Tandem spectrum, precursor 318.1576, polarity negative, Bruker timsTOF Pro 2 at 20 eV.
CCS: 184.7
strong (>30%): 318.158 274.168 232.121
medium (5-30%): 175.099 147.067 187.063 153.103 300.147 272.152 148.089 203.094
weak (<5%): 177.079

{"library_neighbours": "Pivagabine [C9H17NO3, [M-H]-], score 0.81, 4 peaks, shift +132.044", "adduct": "[M-H]-", "neutral_mass": "319.1644", "candidate_formulas": "C15H21N5O3 (+1.4 ppm), C13H23F2N5S (+2.0 ppm), C15H24ClF2N3 (+6.9 ppm), C13H20F3N5O (+9.0 ppm), C10H19F2N9O (-10.0 ppm); 21 CHNOPSFCl formulas within 10 ppm", "formula": "C15H21N5O3", "fragments": "274.168 C14H20N5O-; 232.121 C11H14N5O-; 187.063 C9H7N4O-; 175.099 C9H11N4-; 147.067 C7H7N4-", "neutral_losses": "CO2 (carbon dioxide) to 274.168", "smiles": "c1(-c2cnn(CC)c2)nn(C)cc1C(=O)N(CCC)CC(=O)O"}
